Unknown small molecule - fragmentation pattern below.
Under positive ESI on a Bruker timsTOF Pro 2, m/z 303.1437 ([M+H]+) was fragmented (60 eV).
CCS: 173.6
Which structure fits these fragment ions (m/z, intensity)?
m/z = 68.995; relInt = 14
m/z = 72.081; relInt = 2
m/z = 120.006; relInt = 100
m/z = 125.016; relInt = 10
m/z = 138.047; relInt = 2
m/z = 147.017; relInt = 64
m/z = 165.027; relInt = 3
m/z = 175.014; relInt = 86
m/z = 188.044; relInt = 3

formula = C13H17F3N4O
smiles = CC1CN(C(=O)c2cnc(C(F)(F)F)nc2)CC(C)N1C
